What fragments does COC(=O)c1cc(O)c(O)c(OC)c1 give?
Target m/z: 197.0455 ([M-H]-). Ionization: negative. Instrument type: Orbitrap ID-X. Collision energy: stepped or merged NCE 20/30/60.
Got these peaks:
182.0211 ... 100 "C8H6O5-"
197.0445 ... 40 "C9H9O5-"
123.0081 ... 38 "C6H3O3-"
166.9977 ... 12 "C7H3O5-"
141.0187 ... 6 "C6H5O4-"
95.0132 ... 5 "C5H3O2-"
79.0183 ... 4 "C5H3O-"
67.0183 ... 3
